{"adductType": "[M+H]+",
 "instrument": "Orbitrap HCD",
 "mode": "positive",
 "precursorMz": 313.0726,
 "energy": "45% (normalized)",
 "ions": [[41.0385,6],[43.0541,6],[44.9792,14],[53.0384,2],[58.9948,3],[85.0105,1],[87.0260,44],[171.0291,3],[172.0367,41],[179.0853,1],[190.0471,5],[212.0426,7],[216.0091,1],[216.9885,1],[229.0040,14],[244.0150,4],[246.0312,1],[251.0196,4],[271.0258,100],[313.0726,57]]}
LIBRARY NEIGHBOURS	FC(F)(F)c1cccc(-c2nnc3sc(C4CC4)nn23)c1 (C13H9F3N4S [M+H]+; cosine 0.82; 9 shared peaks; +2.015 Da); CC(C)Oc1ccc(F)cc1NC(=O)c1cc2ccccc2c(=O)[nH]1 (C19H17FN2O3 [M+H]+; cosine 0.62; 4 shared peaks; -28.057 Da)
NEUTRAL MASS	312.0657
FORMULA	C13H11F3N4S
SMILES	CCCc1nn2c(-c3cccc(C(F)(F)F)c3)nnc2s1
